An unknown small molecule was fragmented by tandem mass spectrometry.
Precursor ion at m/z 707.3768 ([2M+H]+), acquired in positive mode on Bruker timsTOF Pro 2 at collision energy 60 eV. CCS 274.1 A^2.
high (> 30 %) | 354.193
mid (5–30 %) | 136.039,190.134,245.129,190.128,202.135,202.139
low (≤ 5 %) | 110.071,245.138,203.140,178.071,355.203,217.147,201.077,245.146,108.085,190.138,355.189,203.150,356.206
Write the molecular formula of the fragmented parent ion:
C38H47N10O4+
Formula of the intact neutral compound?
C19H23N5O2
Suggested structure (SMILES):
O=C(c1coc(C2CC2)n1)N1CC(c2nc(C3CC3)n[nH]2)C(C2CC2)C1
